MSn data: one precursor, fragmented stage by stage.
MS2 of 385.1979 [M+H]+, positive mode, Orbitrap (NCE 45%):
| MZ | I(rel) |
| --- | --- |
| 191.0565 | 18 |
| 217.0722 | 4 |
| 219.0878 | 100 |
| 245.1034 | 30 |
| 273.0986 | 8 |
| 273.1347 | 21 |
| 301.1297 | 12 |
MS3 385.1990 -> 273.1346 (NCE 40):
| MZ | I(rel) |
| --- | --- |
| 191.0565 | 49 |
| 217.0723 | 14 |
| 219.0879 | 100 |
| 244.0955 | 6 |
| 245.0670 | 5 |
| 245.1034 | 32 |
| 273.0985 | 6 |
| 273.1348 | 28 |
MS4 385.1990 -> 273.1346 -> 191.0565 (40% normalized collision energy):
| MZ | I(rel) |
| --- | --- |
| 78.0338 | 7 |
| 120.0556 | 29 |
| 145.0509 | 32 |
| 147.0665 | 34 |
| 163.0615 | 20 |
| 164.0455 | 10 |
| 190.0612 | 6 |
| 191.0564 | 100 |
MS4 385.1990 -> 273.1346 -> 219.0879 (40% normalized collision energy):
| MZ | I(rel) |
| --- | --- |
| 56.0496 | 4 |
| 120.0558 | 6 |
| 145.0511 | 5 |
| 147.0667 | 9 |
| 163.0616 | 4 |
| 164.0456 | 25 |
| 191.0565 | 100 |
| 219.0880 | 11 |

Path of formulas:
C19H25N6O3+ -(C5H8N2O)-> C14H17N4O2+ -(C6H10)-> C8H7N4O2+
C19H25N6O3+ -(C5H8N2O)-> C14H17N4O2+ -(C4H6)-> C10H11N4O2+
Formula	C19H24N6O3
Name	3-ethyl-2-{4-[3-(propan-2-yl)-1,2,4-oxadiazol-5-yl]piperidin-1-yl}-3H-imidazo[4,5-b]pyridine-6-carboxylic acid
Smiles	CCn1c(N2CCC(c3nc(C(C)C)no3)CC2)nc2cc(C(=O)O)cnc21
